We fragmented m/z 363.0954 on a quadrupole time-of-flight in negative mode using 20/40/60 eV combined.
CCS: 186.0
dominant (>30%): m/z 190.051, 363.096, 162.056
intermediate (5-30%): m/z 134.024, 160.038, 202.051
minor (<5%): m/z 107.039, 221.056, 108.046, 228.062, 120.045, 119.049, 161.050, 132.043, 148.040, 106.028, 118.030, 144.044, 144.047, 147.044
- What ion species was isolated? [M-H]-
- Top-ranked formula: C18H15F3N2O3
- Peak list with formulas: 190.051 C10H8NO3-, 162.056 C9H8NO2-, 134.024 C7H4NO2-
- How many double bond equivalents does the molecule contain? 11
- Propose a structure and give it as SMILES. FC(F)(F)c1cccc(N2CC(C(=O)Nc3ccc(O)cc3)CC2=O)c1
